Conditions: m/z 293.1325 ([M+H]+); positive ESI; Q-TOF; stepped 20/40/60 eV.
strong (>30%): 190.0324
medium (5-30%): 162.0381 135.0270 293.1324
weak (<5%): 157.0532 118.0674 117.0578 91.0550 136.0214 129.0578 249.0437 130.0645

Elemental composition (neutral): C15H20N2O2S
SMILES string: Cc1ccc(-c2c[nH]cc2C(=O)NC(CO)C(C)C)s1
